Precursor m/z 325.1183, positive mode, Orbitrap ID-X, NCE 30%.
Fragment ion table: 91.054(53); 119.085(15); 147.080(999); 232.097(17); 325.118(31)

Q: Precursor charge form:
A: [M+H]+
Q: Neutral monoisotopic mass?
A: 324.1110
Q: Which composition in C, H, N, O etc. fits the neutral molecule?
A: C18H16N2O4
Q: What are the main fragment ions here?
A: 147.080 C10H11O+; 91.054 C7H7+
Q: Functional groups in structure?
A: amide, methoxy, benzene ring, furan
Q: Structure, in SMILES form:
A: COc1ccc(C2(C(=O)Nc3cc(-c4ccco4)no3)CC2)cc1
Q: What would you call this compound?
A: N-[3-(FURAN-2-YL)-1,2-OXAZOL-5-YL]-1-(4-METHOXYPHENYL)CYCLOPROPANE-1-CARBOXAMIDE
